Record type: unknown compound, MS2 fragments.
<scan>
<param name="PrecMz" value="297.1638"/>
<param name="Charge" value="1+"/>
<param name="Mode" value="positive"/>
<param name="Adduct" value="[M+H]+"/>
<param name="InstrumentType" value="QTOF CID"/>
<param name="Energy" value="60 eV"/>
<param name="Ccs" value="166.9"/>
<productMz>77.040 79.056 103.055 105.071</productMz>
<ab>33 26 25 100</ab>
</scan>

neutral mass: 296.1558
precursor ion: C15H25N2O2S+
fragments: 105.071 C8H9+, 103.055 C8H7+, 79.056 C6H7+, 77.040 C6H5+
diagnostic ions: 77.040 = phenyl
formula: C15H24N2O2S
rdbe: 5
groups: tertiary amine; sulfonamide; benzene ring; piperidine
name: N-{1-[(2-methylphenyl)methyl]piperidin-4-yl}ethane-1-sulfonamide
smiles: CCS(=O)(=O)NC1CCN(Cc2ccccc2C)CC1
